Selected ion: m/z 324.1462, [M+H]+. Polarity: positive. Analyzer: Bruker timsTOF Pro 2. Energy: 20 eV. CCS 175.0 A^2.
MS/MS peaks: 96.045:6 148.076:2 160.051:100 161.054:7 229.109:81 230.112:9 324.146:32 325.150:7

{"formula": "C17H17N5O2", "smiles": "Cn1ncc2cc(C(=O)N3CCC(Oc4ccccn4)C3)cnc21"}
